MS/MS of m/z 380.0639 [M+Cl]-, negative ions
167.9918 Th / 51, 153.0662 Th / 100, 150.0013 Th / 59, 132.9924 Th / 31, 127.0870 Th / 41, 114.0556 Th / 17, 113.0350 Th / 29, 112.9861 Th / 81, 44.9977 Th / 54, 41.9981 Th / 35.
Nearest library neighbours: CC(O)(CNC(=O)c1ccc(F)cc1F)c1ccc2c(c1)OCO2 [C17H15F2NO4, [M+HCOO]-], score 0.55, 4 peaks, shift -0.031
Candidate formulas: C11H24ClN3O3S2 (-0.8 ppm), C10H16FN9S2 (-2.6 ppm), C14H17F2N3O3S (-4.0 ppm); 44 CHNOPSFCl formulas within 5 ppm
Formula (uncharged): C14H17F2N3O3S
Which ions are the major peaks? 153.0662 C7H9N2O2-; 127.0870 C6H11N2O-; 112.9861 C5H2FS-
Enter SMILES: CNC(=O)C1CCCN1C(=O)CNC(=O)c1ccsc1C(F)F
MS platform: Orbitrap ID-X
Which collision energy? NCE 60
